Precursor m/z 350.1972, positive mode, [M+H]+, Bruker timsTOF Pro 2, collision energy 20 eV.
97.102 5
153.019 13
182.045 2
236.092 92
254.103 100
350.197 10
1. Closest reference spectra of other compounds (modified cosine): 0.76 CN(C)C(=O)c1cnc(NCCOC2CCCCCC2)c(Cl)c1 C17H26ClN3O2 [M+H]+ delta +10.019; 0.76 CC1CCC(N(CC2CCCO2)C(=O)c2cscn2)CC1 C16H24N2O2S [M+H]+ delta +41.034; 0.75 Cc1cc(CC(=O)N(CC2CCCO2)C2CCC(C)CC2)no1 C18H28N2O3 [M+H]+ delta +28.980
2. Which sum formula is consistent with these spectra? C19H27NO5
3. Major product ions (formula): 254.103 C12H16NO5+, 236.092 C12H14NO4+, 153.019 C7H5O4+, 97.102 C7H13+
4. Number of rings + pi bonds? 7
5. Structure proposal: Cc1cc(C(=O)N2CCC(OC3CCC(C)CC3)CC2)oc1C(=O)O
